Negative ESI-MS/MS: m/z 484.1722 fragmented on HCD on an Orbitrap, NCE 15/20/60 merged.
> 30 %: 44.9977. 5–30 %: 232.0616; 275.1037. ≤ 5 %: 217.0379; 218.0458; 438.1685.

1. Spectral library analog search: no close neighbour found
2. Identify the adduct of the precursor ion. [M+HCOO]-
3. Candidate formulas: C15H26F5N3O6 (-0.4 ppm), C23H25N3O6 (-0.8 ppm), C19H29F3NO5P (+1.0 ppm), C16H30N3O9P (+4.6 ppm); 85 CHNOPSFCl formulas within 5 ppm
4. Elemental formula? C23H25N3O6
5. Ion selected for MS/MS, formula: C24H26N3O8-
6. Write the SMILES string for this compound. c1c(-c2ccc(=O)n(CC(=O)NCc3cccc(OC)c3)n2)cc(OC)c(OC)c1OC
